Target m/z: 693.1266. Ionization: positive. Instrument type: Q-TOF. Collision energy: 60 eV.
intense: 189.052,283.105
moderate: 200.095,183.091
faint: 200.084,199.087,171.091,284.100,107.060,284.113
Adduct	[2M+H]+
Neutral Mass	346.0599
Precursor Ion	C28H27F6N4O6S2+
Fragments	189.052 C9H8F3O+
Formula	C14H13F3N2O3S
Groups	benzene ring; pyrimidine; trifluoromethyl
Smiles	Cc1cnc(S(=O)(=O)Cc2ccc(OCC(F)(F)F)cc2)nc1
